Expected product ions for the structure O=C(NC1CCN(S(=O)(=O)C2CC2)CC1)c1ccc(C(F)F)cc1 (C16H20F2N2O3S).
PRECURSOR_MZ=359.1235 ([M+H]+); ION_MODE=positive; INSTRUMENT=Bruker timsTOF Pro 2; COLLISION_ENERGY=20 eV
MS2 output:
m/z=124.112, height=42
m/z=134.027, height=344, id=C4H8NO2S+
m/z=155.031, height=894, id=C8H5F2O+
m/z=172.057, height=26, id=C8H8F2NO+
m/z=188.074, height=573, id=C8H14NO2S+
m/z=190.070, height=37
m/z=359.124, height=999, id=C16H21F2N2O3S+
CCS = 181.3
